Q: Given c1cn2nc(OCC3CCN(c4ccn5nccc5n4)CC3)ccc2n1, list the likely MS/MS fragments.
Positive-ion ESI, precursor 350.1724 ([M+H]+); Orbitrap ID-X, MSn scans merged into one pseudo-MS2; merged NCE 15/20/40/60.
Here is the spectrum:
68.049=3 = C4H6N+ / 79.054=5 = C6H7+ / 81.070=4 = C6H9+ / 82.065=3 = C5H8N+ / 135.066=5 = C6H7N4+ / 136.050=5 = C6H6N3O+ / 147.066=13 = C7H7N4+ / 159.066=8 = C8H7N4+ / 161.082=3 = C8H9N4+ / 170.071=3 = C10H8N3+ / 171.067=3 = C9H7N4+ / 185.082=6 = C10H9N4+ / 186.090=5 = C10H10N4+ / 187.098=3 = C10H11N4+ / 215.129=100 = C12H15N4+ / 350.172=6 = C18H20N7O+
